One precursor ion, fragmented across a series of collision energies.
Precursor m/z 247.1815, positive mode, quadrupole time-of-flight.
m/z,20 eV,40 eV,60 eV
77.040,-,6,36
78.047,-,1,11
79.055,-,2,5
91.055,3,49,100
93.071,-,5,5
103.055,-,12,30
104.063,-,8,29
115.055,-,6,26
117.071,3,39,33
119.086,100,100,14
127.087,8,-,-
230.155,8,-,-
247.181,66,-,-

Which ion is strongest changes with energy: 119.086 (C9H11+) at the low end, 91.055 (C7H7+) at the high end.
Q: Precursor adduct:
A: [M+H]+
Q: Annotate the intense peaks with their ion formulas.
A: 119.086 C9H11+, 117.071 C9H9+, 115.055 C9H7+, 104.063 C8H8+, 103.055 C8H7+, 91.055 C7H7+, 78.047 C6H6+, 77.040 C6H5+
Q: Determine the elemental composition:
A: C15H22N2O
Q: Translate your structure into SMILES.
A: CCc1ccccc1CN1CC(C)C(C(N)=O)C1
Q: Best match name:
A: (3S,4S)-1-[(2-ethylphenyl)methyl]-4-methylpyrrolidine-3-carboxamide
